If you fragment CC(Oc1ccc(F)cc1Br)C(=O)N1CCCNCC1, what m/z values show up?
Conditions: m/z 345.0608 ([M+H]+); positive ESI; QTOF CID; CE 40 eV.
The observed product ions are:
68.050   11% [C4H6N+] / 82.066   50% [C5H8N+] / 83.073   100% [C5H9N+] / 84.082   11% [C5H10N+] / 98.084   17% [C5H10N2+] / 99.092   60% [C5H11N2+] / 101.107   12% [C5H13N2+] / 109.051   10% [C6H7NO+] / 110.053   22% [C7H7F+] / 112.076   15% [C6H10NO+] / 113.084   33% [C6H11NO+] / 114.092   13% [C6H12NO+] / 127.124   29% [C7H15N2+] / 138.048   84% [C8H7FO+] / 155.117   11% [C8H15N2O+] / 216.966   28% [C8H7BrFO+]
Ion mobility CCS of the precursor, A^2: 165.8
